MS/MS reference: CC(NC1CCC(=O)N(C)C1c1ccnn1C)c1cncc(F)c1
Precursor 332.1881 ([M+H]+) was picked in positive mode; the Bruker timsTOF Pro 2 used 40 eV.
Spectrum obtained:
{150.103, 100}, {124.056, 92} [C7H7FN+], {95.061, 37} [C5H7N2+], {178.098, 34} [C9H12N3O+], {136.087, 31} [C7H10N3+], {177.090, 21} [C9H11N3O+], {133.076, 11} [C8H9N2+], {124.087, 7} [C6H10N3+], {148.088, 6}, {109.077, 6}, {110.072, 5}.
